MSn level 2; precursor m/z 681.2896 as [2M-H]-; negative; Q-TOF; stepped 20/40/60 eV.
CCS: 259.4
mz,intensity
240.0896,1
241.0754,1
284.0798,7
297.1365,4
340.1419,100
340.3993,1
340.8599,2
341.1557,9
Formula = C17H19N5O3
Smiles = c1(-c2cccc(NC(=O)c3cc(C)n(C(C)(C)C)n3)c2)noc(=O)[nH]1
